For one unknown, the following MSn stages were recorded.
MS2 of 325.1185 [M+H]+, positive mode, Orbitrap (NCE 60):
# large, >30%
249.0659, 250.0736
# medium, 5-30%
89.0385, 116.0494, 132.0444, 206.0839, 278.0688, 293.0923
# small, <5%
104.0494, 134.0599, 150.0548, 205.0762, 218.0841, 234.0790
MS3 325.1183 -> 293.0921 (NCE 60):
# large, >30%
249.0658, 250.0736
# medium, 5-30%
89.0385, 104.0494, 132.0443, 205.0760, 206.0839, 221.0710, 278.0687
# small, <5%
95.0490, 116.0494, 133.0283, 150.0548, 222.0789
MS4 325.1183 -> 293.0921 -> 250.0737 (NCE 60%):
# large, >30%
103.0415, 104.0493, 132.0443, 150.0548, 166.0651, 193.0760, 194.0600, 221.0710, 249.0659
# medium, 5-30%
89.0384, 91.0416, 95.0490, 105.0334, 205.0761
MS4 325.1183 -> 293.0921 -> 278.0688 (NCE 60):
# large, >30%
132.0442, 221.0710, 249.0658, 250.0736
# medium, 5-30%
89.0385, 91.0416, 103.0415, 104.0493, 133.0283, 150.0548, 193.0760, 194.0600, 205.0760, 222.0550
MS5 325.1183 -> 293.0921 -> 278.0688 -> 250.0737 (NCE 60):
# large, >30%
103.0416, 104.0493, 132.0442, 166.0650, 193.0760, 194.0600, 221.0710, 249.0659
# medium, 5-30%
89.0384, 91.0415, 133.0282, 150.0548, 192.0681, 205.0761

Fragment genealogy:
C18H17N2O4+ -(CH4O)-> C17H13N2O3+ -(C2H3O)-> C15H10N2O2+
C18H17N2O4+ -(CH4O)-> C17H13N2O3+ -(CH3)-> C16H10N2O3+ -(CO)-> C15H10N2O2+
Formula: C18H16N2O4
Smiles: COC(=O)c1ncn(-c2ccc(OC)cc2)c1-c1ccccc1O
